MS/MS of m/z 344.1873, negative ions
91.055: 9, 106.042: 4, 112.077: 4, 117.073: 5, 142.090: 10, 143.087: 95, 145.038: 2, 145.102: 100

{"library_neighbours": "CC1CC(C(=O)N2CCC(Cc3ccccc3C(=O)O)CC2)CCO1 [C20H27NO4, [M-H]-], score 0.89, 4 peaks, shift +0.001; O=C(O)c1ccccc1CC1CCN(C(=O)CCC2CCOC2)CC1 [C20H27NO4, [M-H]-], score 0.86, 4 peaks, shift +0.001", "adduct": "[M-H]-", "neutral_mass": "345.1940", "candidate_formulas": "C13H27N7O2S (-0.3 ppm), C20H27NO4 (+1.6 ppm), C15H27F4NO3 (+5.4 ppm), C20H28ClN3 (-7.5 ppm); 28 CHNOPSFCl formulas within 10 ppm", "formula": "C20H27NO4", "precursor_ion": "C20H26NO4-", "fragments": "145.102 C11H13-; 143.087 C11H11-; 142.090 C7H12NO2-; 117.073 C9H9-; 112.077 C6H10NO-; 106.042 C7H6O-; 91.055 C7H7-", "smiles": "CC1(C(=O)N2CCC(Cc3ccccc3C(=O)O)CC2)CCCOC1", "instrument": "Bruker timsTOF Pro 2", "collision_energy": "60 eV", "ccs": "192.4"}
